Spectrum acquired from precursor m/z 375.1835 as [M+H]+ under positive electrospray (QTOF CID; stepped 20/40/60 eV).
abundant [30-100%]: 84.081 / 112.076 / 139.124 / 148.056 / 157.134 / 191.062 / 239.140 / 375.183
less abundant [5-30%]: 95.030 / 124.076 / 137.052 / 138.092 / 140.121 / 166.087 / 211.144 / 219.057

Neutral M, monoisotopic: 374.1754
Any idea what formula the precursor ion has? C19H24FN4O3+
Suggest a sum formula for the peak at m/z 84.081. C5H10N+
Lost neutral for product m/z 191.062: C9H16N2O2
Proposed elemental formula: C19H23FN4O3
What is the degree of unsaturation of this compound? 10
Key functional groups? amide, benzene ring, piperidine, aryl fluoride
Proposed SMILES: CCNC(=O)C1CCCN(C(=O)CCc2nc(-c3ccc(F)cc3)no2)C1
